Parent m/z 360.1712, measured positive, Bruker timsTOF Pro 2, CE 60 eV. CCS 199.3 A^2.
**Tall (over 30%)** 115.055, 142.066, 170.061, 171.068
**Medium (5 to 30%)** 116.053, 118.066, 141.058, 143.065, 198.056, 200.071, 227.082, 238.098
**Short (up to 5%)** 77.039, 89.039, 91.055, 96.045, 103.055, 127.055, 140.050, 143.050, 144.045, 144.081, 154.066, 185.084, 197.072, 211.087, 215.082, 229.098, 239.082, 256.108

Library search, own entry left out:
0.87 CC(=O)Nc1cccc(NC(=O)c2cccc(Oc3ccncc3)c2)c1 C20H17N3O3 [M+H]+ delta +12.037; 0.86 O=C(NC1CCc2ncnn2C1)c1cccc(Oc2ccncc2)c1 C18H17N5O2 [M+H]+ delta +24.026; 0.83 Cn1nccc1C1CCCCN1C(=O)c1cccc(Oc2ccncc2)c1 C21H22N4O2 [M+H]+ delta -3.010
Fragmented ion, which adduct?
[M+H]+
Which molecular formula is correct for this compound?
C22H21N3O2
Which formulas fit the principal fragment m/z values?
238.098 C14H12N3O+, 227.082 C13H11N2O2+, 198.056 C12H8NO2+, 171.068 C11H9NO+, 170.061 C11H8NO+, 142.066 C10H8N+, 141.058 C10H7N+, 115.055 C9H7+
Connectivity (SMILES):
c1cnccc1Oc1cccc(C(=O)N2CC(N)C(c3ccccc3)C2)c1
